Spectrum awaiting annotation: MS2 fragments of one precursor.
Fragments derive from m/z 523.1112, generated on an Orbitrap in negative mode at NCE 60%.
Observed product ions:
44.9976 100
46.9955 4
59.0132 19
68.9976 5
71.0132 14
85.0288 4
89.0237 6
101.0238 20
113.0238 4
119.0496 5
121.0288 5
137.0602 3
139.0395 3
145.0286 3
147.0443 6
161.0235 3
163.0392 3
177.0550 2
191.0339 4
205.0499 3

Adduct [M+HCOO]- -> M = 523.1112 - 44.9982 = 478.1130 Da
Accurate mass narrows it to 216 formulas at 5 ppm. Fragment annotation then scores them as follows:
C14H20F2N10O3S2 +0.1 ppm, 100%
C20H27FO8S2 -0.3 ppm, 100%
C16H18N10O6S -0.3 ppm, 100%
C24H22N4O3S2 -0.7 ppm, 100%
C19H26O12S -3.1 ppm, 100%
Equal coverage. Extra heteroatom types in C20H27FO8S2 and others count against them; C19H26O12S stands (-3.1 ppm, RDBE 7).
Subformula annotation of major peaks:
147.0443 C9H7O2-, loss of C11H20O12S
121.0288 C7H5O2-, loss of C13H22O12S
119.0496 C8H7O-, loss of C12H20O13S
101.0238 C4H5O3-, loss of C16H22O11S
89.0237 C3H5O3-, loss of C17H22O11S
71.0132 C3H3O2-, loss of C17H24O12S
68.9976 C3HO2-, loss of C17H26O12S
59.0132 C2H3O2-, loss of C18H24O12S; acetate or sugar cross-ring ion
44.9976 CHO2-, loss of C19H26O12S
Which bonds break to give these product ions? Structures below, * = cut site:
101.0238 *OC=C(*)C(=O)OC
71.0132 *C(O)C(*)CO
59.0132 *C(=O)OC
Which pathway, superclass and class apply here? Terpenoids; Monoterpenoids; Iridoids monoterpenoids
Which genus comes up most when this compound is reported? Paederia
Top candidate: Paederosidic acid methyl ester, C19H26O12S, SMILES COC(=O)C1=COC(OC2OC(CO)C(O)C(O)C2O)C2C(COC(=O)SC)=CC(O)C12
